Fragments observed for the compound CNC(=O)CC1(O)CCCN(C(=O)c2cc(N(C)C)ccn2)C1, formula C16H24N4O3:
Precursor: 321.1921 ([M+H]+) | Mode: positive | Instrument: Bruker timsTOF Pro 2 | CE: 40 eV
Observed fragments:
94.0655  30 [C6H8N+]
96.0815  61 [C6H10N+]
106.0530  26 [C6H6N2+]
121.0766  999 [C7H9N2+]
137.1083  25 [C8H13N2+]
138.0917  31 [C8H12NO+]
139.0872  53 [C7H11N2O+]
149.0714  77 [C8H9N2O+]
167.0820  42 [C8H11N2O2+]
178.0981  67 [C9H12N3O+]
244.1452  40 [C14H18N3O+]
248.1395  130 [C13H18N3O2+]
272.1399  45 [C15H18N3O2+]
285.1714  29 [C16H21N4O+]
303.1826  47 [C16H23N4O2+]
Ion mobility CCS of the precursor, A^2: 177.5
